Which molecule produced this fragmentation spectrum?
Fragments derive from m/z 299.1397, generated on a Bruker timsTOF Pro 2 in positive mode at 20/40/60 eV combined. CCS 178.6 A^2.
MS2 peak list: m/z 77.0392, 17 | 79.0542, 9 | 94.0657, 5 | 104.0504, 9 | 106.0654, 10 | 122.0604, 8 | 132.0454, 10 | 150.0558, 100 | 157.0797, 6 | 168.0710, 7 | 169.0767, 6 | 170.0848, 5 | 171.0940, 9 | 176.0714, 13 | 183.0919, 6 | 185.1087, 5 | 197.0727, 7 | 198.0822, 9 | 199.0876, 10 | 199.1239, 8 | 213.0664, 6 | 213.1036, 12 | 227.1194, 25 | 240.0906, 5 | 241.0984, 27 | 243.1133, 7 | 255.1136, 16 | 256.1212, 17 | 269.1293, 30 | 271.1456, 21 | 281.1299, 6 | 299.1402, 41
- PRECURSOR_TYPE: [M+H-H2O]+
- Monoisotopic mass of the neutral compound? 316.1423
- Label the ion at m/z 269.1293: C16H17N2O2+
- Which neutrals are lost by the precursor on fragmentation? CO (carbon monoxide) to 271.1456, CH2O (formaldehyde) to 269.1293
- Structurally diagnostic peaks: 77.0392 = phenyl
- Formula: C17H20N2O4
- IHD? 9
- SMILES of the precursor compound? CCOc1ccc(NC(=O)c2noc3c2CCCC3)cc1CO
